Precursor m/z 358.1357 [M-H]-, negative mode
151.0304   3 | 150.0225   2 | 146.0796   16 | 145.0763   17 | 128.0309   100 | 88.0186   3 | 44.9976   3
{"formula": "C19H19F2N3O2", "precursor_ion": "C19H18F2N3O2-", "smiles": "O=C1CC(CNC(=O)Nc2c(F)cccc2F)CN1c1ccc(C)cc1", "instrument": "Orbitrap ID-X", "collision_energy": "NCE 60"}
